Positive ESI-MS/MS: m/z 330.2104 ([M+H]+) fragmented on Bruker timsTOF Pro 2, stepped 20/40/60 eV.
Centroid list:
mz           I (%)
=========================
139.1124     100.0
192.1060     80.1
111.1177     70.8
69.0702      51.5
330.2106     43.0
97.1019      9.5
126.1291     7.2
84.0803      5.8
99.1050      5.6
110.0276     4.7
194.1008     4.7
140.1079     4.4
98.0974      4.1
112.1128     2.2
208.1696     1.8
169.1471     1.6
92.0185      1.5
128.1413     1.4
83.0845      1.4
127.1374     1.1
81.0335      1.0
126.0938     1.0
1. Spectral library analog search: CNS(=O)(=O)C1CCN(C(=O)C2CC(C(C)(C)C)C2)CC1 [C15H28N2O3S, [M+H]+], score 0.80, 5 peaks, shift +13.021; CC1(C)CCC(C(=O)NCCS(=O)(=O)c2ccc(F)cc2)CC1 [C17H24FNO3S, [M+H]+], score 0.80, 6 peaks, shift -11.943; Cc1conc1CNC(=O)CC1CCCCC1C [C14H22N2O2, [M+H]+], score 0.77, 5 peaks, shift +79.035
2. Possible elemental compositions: C17H31NO3S (+2.0 ppm), C18H24FN5 (+4.7 ppm), C10H28FN7O2S (+6.7 ppm), C15H30F3NOS (+9.4 ppm); 15 CHNOPSFCl formulas within 10 ppm
3. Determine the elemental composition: C17H31NO3S
4. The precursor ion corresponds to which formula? C17H32NO3S+
5. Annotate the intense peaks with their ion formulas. 192.1060 C8H18NO2S+; 139.1124 C9H15O+; 111.1177 C8H15+; 97.1019 C7H13+; 69.0702 C5H9+
6. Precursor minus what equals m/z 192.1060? C9H14O
7. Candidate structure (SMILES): O=C(CC1CCCCCC1)N1CCS(=O)(=O)C(CC)(CC)C1
